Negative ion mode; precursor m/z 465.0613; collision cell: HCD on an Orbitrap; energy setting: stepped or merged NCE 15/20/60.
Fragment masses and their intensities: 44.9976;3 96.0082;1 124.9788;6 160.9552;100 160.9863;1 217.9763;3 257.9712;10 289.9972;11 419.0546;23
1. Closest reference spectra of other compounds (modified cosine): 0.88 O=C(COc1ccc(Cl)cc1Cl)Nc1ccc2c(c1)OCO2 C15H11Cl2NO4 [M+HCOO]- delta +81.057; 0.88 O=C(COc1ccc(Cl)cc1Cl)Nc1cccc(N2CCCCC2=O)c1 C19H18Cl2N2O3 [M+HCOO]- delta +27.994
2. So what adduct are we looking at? [M+HCOO]-
3. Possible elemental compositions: C20H18Cl2N2O4 (-3.0 ppm), C13H17ClF4N4O3S (-3.6 ppm), C14H15F3N6O2S2 (-4.5 ppm); 147 CHNOPSFCl formulas within 5 ppm
4. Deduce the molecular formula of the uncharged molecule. C20H18Cl2N2O4
5. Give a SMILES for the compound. COC(=O)C(Cc1c[nH]c2ccccc12)NC(=O)COc1ccc(Cl)cc1Cl
